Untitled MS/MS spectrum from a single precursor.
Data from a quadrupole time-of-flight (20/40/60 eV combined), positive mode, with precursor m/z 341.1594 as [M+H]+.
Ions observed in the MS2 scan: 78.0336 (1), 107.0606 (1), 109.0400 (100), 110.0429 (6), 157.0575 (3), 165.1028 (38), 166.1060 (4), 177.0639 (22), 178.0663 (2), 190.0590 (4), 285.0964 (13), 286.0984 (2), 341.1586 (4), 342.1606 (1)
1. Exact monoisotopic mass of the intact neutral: 340.1511
2. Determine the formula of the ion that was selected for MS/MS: C16H20F3N4O+
3. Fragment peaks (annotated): 285.0964 C12H12F3N4O+, 190.0590 C7H7F3N3+, 177.0639 C7H8F3N2+, 165.1028 C9H13N2O+, 109.0400 C5H5N2O+
4. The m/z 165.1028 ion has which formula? C9H13N2O+
5. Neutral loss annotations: C4H8 (butene) to 285.0964
6. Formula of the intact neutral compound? C16H19F3N4O
7. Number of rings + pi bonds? 8
8. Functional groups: amide, pyridine, pyrazole, trifluoromethyl
9. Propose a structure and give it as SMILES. Cc1cc(C(=O)N(CC(F)(F)F)c2ccccn2)nn1C(C)(C)C
